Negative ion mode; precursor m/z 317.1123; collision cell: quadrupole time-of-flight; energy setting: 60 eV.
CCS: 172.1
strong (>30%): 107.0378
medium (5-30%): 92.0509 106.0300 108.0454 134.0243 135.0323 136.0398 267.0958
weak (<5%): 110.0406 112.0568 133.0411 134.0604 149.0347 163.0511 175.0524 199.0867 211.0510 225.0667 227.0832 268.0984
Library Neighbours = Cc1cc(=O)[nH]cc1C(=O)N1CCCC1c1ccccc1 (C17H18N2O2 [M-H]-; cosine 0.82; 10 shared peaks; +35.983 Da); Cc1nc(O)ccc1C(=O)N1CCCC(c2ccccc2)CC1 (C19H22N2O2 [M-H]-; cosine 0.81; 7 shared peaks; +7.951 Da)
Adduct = [M-H]-
Neutral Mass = 318.1191
Candidate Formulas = C10H23ClN2O7 (+0.6 ppm), C14H17F3N2O3 (+1.4 ppm), C20H18N2S (+1.6 ppm), C14H23ClN2O2S (+8.5 ppm); 57 CHNOPSFCl formulas within 10 ppm
Formula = C14H17F3N2O3
Fragments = 136.0398 C7H6NO2-; 135.0323 C7H5NO2-; 108.0454 C6H6NO-; 107.0378 C6H5NO-; 106.0300 C6H4NO-
Smiles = FC(F)(F)C1(CO)CCN(C(=O)c2c[nH]c(=O)cc2C)CC1
